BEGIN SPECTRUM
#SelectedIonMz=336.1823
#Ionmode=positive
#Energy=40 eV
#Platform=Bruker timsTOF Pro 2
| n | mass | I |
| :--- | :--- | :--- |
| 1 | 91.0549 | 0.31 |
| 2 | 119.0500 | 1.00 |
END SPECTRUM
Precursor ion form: [M+H]+
What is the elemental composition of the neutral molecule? C19H21N5O
Which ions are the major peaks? 119.0500 C8H7O+; 91.0549 C7H7+
Structure, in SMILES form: Cc1ccc(C(=O)N2CCC(Nc3ncnn4cccc34)CC2)cc1
